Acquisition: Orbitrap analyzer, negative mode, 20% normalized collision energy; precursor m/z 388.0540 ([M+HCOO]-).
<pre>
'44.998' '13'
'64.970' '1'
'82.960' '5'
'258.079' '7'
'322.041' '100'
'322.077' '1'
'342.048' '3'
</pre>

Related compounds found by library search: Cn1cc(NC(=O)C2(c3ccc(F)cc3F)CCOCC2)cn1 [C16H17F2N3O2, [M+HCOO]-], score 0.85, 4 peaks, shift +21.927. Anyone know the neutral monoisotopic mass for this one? 343.0558. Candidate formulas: C14H15ClFN3O2S (+0.1 ppm), C10H16F2N3O4PS (-2.7 ppm), C11H13ClF3N3O4 (+3.3 ppm), C7H18Cl2F2N5O2P (+4.3 ppm); 54 CHNOPSFCl formulas within 5 ppm. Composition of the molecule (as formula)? C14H15ClFN3O2S. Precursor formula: C15H16ClFN3O4S-. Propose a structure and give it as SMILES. O=S(=O)(c1cc(Cl)ccc1F)N1CCCC(c2ncc[nH]2)C1.
